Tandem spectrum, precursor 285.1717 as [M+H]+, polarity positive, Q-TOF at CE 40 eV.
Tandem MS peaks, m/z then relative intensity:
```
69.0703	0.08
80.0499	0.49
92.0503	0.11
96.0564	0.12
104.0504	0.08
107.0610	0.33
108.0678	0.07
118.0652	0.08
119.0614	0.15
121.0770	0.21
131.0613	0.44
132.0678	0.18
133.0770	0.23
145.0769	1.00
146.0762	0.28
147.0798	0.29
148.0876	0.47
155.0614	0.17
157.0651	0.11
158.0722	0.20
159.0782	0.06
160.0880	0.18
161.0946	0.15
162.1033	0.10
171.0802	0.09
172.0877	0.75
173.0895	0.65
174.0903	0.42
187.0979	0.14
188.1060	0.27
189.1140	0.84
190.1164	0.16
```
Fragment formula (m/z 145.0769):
C9H9N2+
What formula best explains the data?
C16H20N4O
Structure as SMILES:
C1(CC(=O)Nc2cccc(Nc3cnn(C)c3)c2)CCC1
